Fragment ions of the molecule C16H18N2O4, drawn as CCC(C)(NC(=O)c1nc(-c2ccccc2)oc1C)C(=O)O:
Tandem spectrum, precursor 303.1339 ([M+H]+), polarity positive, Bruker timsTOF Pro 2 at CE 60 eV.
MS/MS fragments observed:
    77.039 33
    89.039 197
    116.050 1000
    144.045 253
    186.055 20
